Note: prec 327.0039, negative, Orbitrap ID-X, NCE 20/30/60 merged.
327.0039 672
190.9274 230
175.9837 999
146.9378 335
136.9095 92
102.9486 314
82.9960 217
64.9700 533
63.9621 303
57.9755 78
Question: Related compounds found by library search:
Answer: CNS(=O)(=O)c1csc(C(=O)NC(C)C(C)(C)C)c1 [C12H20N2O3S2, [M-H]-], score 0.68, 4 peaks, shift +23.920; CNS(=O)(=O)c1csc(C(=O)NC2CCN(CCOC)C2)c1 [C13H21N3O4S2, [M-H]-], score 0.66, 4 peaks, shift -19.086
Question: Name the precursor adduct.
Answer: [M-H]-
Question: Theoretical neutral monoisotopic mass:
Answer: 328.0122
Question: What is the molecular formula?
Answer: C11H12N4O2S3
Question: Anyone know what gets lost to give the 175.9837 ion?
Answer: C6H5N3S
Question: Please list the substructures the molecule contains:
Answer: sulfonamide, thiophene, imidazole
Question: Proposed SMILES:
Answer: Cc1nn2c(S(=O)(=O)NCc3cccs3)c(C)nc2s1
Question: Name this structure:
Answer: 2,6-DIMETHYL-N-[(THIOPHEN-2-YL)METHYL]IMIDAZO[2,1-B][1,3,4]THIADIAZOLE-5-SULFONAMIDE
